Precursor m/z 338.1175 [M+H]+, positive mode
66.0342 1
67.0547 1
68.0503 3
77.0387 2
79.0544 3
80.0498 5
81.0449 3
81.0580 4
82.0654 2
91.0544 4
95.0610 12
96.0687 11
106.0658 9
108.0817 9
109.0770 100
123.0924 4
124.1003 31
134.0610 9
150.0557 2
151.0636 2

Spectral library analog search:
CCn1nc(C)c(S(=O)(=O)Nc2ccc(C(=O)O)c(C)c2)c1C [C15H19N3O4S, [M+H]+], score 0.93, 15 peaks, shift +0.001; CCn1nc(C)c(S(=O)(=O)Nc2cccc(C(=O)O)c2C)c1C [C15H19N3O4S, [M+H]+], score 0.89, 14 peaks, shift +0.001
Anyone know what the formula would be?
C15H19N3O4S
Formula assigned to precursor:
C15H20N3O4S+
Peak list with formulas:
134.0610 C8H8NO+; 124.1003 C7H12N2+; 109.0770 C6H9N2+; 108.0817 C7H10N+; 106.0658 C7H8N+; 96.0687 C5H8N2+; 95.0610 C5H7N2+; 80.0498 C5H6N+
Translate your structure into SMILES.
CCn1nc(C)c(S(=O)(=O)Nc2ccc(C(=O)O)cc2C)c1C
Known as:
4-(1-ethyl-3,5-dimethyl-1H-pyrazole-4-sulfonamido)-3-methylbenzoic acid
Which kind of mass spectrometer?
Bruker timsTOF Pro 2
Energy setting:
60 eV
Collision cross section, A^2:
178.4
